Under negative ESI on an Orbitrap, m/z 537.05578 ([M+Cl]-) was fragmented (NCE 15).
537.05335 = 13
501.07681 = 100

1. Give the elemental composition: C24H12F6N4O2
2. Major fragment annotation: 501.07681 C24H11F6N4O2-
3. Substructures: amide, nitrile, benzene ring, trifluoromethyl
4. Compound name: DJ-V-159
5. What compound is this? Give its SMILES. N#Cc1ccc(NC(=O)c2cccc(C(=O)Nc3ccc(C#N)c(C(F)(F)F)c3)c2)cc1C(F)(F)F
